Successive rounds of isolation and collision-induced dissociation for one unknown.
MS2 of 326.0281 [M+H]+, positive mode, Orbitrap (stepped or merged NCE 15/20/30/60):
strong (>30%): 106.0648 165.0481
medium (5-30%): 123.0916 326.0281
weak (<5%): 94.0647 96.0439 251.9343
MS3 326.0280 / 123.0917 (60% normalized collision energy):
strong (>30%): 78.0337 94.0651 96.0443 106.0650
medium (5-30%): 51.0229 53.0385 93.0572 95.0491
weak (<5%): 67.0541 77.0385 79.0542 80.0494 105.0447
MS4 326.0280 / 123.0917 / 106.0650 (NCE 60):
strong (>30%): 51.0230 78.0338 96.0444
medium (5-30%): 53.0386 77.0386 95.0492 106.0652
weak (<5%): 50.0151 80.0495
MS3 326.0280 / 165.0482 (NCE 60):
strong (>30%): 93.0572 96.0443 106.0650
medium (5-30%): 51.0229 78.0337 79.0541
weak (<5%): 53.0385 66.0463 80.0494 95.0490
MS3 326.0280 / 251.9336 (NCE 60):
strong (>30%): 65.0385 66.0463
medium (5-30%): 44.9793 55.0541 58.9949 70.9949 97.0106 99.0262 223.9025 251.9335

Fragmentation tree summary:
C14H14Cl2N3S+, minus C7H3Cl2NS gives C7H11N2+, minus H3N gives C7H8N+
C14H14Cl2N3S+, minus C6H5Cl2N gives C8H9N2S+
1. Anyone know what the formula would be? C14H13Cl2N3S
2. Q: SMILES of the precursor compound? c1ccc(CCNC(=S)Nc2ccc(Cl)c(Cl)c2)nc1
